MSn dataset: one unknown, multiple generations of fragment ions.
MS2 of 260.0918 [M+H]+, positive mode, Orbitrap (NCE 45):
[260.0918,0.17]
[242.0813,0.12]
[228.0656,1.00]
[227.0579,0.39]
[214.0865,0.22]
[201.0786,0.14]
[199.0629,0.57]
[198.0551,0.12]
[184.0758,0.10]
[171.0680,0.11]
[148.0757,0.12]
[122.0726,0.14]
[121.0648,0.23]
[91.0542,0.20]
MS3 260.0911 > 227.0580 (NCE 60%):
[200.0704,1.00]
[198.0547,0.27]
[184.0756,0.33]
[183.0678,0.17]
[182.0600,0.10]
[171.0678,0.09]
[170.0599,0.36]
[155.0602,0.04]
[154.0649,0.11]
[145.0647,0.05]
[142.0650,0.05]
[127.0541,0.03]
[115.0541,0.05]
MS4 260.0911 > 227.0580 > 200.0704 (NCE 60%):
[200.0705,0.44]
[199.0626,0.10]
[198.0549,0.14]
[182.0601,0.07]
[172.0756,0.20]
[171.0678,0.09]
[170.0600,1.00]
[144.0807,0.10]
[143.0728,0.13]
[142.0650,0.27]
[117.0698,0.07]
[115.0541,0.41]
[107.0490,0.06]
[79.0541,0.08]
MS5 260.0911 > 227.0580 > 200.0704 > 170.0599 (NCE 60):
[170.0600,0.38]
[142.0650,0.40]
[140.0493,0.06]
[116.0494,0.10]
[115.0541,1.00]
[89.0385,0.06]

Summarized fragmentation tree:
C14H14NO4+ -(CH5O)-> C13H9NO3+
formula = C14H13NO4
smiles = COc1ccc(C)cc1-n1cc(C(=O)O)ccc1=O
